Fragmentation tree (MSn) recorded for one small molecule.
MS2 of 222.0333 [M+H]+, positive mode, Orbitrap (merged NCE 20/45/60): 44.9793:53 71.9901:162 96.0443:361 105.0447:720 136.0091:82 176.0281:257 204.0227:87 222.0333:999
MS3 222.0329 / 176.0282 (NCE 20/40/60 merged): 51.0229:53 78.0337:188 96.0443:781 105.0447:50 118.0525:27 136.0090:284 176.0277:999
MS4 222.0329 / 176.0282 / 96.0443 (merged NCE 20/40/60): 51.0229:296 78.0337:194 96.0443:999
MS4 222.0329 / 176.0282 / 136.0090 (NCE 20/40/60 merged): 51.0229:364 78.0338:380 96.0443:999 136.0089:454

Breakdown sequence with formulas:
C9H8N3O2S+, minus CH2O2 gives C8H6N3S+, minus C2H2N gives C6H4N2S+
Q: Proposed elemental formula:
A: C9H7N3O2S
Q: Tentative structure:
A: O=C(O)c1csc(Nc2ccccn2)n1
